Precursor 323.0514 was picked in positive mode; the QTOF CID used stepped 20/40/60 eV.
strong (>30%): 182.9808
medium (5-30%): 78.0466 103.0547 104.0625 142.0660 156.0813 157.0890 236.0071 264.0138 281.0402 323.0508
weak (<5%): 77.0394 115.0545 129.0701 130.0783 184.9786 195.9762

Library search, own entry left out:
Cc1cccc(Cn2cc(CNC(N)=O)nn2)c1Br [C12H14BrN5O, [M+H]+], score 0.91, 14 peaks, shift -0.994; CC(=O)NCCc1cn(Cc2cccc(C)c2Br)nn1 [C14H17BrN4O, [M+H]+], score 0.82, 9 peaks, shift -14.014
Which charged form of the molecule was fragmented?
[M+H]+
Which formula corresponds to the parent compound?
C13H15BrN4O
Hallmark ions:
77.0394 = phenyl
Predicted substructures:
amide; benzene ring; aryl bromide
Structure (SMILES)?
Brc1c(C)cccc1Cn1cc(CNC(C)=O)nn1
Which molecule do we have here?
N-({1-[(2-bromo-3-methylphenyl)methyl]-1H-1,2,3-triazol-4-yl}methyl)acetamide
